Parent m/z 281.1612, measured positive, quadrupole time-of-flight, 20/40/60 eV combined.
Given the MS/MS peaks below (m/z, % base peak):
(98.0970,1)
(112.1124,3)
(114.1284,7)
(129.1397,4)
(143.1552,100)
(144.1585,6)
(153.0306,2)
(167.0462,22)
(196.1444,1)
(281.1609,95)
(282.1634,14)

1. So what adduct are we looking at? [M+H]+
2. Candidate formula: C13H20N4O3
3. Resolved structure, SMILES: COc1ncnc(OC)c1C(=O)NCC1CCCNC1
